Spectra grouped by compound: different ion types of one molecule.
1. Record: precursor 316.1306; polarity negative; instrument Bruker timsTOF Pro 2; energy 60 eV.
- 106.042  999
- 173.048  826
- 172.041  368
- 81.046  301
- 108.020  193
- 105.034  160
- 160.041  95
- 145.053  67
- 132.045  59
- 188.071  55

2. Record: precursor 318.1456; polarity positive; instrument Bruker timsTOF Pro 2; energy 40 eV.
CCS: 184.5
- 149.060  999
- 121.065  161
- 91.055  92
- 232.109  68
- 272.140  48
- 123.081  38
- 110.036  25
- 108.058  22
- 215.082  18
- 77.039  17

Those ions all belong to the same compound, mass 317.1379 from 316.1306 as [M-H]-, 317.1383 from 318.1456 as [M+H]+.
{"formula": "C16H19N3O4", "fragments": "from the [M+H]+ precursor, 272.140 C15H18N3O2+, 232.109 C12H14N3O2+, 149.060 C9H9O2+, 121.065 C8H9O+, 91.055 C7H7+", "smiles": "COc1cc(C(=O)Nc2cnn(C(C)(C)C(=O)O)c2)ccc1C", "name": "2-[4-(3-methoxy-4-methylbenzamido)-1H-pyrazol-1-yl]-2-methylpropanoic acid"}
